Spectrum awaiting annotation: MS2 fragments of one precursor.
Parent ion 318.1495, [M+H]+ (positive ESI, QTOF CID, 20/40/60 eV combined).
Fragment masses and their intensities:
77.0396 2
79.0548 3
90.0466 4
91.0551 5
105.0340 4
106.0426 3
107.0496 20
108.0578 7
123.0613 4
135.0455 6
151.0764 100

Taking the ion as [M+H]+, the neutral mass is 318.1495 - 1.0073 = 317.1422 Da.
41 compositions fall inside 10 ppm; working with C18H20FNO3 (-1.6 ppm; RDBE 9).
Main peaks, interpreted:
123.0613 C8H8F+, loss of C10H13NO3
107.0496 C7H7O+, loss of C11H14FNO2; hydroxybenzyl
105.0340 C7H5O+, loss of C11H16FNO2
90.0466 C7H6+, loss of C11H15FNO3
The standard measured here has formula C18H20FNO3 and structure COc1ccc(CNC(=O)CCc2ccccc2F)cc1OC.
